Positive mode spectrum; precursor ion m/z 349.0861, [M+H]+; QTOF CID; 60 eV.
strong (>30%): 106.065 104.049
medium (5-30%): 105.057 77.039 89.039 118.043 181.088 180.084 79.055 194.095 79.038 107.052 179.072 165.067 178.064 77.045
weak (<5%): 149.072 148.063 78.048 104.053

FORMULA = C16H16N2O5S
NAME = 4-[(4-carbamoyl-2-methylphenyl)sulfamoyl]-2-methylbenzoic acid
SMILES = Cc1cc(C(N)=O)ccc1NS(=O)(=O)c1ccc(C(=O)O)c(C)c1
